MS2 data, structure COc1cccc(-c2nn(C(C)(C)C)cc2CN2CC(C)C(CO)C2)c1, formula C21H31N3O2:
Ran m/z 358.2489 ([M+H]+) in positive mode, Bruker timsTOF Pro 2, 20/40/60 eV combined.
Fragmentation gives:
144.068	44
160.077	93
170.061	35
172.064	85
187.088	999
243.150	771
358.249	94
CCS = 190.5
